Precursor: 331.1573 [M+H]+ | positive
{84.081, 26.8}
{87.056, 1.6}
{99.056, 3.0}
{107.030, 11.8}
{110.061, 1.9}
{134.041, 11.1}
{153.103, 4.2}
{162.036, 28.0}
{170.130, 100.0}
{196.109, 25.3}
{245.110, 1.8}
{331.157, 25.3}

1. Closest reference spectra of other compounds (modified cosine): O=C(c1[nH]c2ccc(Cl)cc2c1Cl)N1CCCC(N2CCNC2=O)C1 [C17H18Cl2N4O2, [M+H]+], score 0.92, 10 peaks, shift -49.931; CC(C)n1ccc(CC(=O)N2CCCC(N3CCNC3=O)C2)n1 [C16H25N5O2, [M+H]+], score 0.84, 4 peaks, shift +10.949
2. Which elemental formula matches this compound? C17H19FN4O2
3. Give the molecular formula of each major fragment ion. 196.109 C9H14N3O2+, 170.130 C8H16N3O+, 162.036 C9H5FNO+, 134.041 C8H5FN+, 84.081 C5H10N+
4. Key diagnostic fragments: 84.081 = tetrahydropyridinium (piperidine type)
5. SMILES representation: O=C(c1cc2c(F)cccc2[nH]1)N1CCCC(N2CCNC2=O)C1
6. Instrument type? Bruker timsTOF Pro 2
7. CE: 20/40/60 eV combined
8. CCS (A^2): 176.9
